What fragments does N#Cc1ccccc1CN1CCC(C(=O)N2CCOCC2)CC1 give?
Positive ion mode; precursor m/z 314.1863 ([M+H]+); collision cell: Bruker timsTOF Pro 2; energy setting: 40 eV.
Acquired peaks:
82.065 / 159
88.076 / 64
89.039 / 48
110.061 / 40
111.068 / 38
116.050 / 1000
118.065 / 43
142.086 / 25
145.077 / 155
168.082 / 36
169.077 / 31
170.091 / 40
171.092 / 79
182.097 / 40
182.119 / 69
197.108 / 102
199.087 / 114
199.124 / 448
209.108 / 89
227.119 / 758
CCS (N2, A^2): 174.0
